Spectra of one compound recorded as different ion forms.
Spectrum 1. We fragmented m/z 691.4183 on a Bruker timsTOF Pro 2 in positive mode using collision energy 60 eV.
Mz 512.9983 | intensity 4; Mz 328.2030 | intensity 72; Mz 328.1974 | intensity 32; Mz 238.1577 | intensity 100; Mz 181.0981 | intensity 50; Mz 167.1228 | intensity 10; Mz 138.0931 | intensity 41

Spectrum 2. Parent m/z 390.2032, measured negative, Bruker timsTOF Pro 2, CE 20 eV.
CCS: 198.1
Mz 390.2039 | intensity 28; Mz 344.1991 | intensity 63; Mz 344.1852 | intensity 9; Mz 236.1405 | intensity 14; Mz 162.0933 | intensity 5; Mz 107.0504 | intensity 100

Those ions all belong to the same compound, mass 345.2055 from 691.4183 as [2M+H]+; 345.2050 from 390.2032 as [M+HCOO]-.
Formula: C19H27N3O3
Fragments: from the [2M+H]+ precursor, 328.2030 C19H26N3O2+; 181.0981 C9H13N2O2+; 138.0931 C8H12NO+
Smiles: Cc1noc(C)c1CC(C)NC(=O)NCC(C)Oc1cccc(C)c1
